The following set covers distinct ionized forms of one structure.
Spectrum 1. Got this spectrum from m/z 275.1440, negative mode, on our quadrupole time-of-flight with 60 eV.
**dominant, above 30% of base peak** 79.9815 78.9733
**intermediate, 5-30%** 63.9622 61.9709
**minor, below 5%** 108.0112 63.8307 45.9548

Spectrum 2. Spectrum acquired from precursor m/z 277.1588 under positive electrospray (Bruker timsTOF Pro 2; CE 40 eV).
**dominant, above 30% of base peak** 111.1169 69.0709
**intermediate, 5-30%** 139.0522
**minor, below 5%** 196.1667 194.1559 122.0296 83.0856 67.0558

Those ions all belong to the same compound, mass 276.1513 from 275.1440 as [M-H]-; 276.1515 from 277.1588 as [M+H]+.
Formula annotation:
C12H24N2O3S
Which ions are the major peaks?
from the [M+H]+ precursor, 139.0522 C3H11N2O2S+; 111.1169 C8H15+; 69.0709 C5H9+
Predicted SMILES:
CCC1CCC(C(=O)NCC(C)S(N)(=O)=O)CC1
